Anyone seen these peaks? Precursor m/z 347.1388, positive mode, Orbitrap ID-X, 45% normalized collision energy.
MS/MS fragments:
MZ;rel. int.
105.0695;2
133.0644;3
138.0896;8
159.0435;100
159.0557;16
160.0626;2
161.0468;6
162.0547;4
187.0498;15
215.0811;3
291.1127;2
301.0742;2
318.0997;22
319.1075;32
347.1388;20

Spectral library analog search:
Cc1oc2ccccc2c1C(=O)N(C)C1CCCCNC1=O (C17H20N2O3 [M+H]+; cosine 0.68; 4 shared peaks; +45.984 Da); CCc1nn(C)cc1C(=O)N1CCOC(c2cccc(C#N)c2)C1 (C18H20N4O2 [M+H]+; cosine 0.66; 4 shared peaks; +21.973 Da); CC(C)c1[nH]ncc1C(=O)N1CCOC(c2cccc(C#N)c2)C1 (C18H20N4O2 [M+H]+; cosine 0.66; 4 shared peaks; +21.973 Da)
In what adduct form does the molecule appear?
[M+H]+
Molecule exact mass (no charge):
346.1317
Neutral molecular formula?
C21H18N2O3
Please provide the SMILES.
CCOc1ccc(NC(=O)c2oc3ccccc3c2C)c2cccnc12
